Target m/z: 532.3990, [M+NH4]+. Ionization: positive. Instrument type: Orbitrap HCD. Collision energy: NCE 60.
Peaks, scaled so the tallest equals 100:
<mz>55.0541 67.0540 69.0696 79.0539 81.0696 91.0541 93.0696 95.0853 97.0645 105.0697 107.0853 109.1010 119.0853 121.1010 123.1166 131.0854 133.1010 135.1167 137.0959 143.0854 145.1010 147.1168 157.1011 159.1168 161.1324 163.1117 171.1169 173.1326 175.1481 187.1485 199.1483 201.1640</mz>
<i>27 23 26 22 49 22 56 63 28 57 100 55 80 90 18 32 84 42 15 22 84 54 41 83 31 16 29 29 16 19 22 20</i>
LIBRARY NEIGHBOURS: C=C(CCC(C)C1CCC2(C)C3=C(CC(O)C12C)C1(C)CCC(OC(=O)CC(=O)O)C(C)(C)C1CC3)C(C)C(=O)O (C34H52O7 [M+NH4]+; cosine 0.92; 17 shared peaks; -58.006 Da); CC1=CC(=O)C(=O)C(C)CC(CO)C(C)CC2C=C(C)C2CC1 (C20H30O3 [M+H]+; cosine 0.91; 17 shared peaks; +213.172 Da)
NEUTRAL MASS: 514.3658
FORMULA: C32H50O5
SMILES: CC(=O)OC(CC(C)C1=C2CC(O)C3C4(C)CCC(=O)C(C)(C)C4CCC3(C)C2(C)CC1)C1OC1(C)C
NAME: Alisol B 23-acetate
MAIN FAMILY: Alismataceae
